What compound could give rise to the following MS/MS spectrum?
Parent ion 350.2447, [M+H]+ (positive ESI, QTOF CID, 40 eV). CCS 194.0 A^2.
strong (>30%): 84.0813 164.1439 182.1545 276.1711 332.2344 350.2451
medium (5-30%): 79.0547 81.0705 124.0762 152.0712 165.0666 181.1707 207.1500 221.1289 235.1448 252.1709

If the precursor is [M+H]+, then M = 350.2447 - 1.0073 = 349.2374 Da.
Entry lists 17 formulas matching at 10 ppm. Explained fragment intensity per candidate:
C19H31N3O3 +2.5 ppm, 100%
C14H32ClN7O +5.0 ppm, 84%
C12H28FN9O2 +6.9 ppm, 75%
Preferred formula C19H31N3O3 -- +2.5 ppm, RDBE 6, strongest fragment support.
Explained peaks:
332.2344 C19H30N3O2+, loss of water (H2O)
276.1711 C15H22N3O2+, loss of C4H10O
182.1545 C11H20NO+, loss of C8H12N2O2
164.1439 C11H18N+, loss of C8H14N2O3
84.0813 C5H10N+, loss of C14H22N2O3; tetrahydropyridinium (piperidine type)
Answer: C19H31N3O3, CCC(C)c1cc(C(=O)NC2CCN(C3CCCCC3O)CC2)on1
